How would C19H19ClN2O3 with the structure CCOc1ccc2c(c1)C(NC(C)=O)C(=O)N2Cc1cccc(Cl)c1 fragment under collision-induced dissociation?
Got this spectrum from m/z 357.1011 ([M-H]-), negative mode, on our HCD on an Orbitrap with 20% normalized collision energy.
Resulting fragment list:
203.0448 5 C10H7N2O3-
232.0836 5 C12H12N2O3-
328.0604 26 C17H13ClN2O3-
357.0995 100 C19H18ClN2O3-
